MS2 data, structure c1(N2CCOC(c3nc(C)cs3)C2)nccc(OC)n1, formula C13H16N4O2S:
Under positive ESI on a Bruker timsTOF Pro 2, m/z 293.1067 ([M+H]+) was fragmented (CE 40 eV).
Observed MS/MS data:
83.0250 0.042, 83.0614 0.088 (C4H7N2+), 93.0456 0.033 (C5H5N2+), 95.0614 0.051, 96.0468 0.065, 109.0405 0.313 (C5H5N2O+), 120.0565 0.023 (C6H6N3+), 124.0224 0.279 (C6H6NS+), 124.0878 0.036 (C6H10N3+), 137.0591 0.038, 150.0379 0.030 (C8H8NS+), 152.0463 0.497 (C6H6N3O2+), 152.0825 1.000 (C7H10N3O+), 180.0777 0.400 (C8H10N3O2+), 194.0935 0.035 (C9H12N3O2+), 293.1079 0.022 (C13H17N4O2S+)
CCS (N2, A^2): 159.6
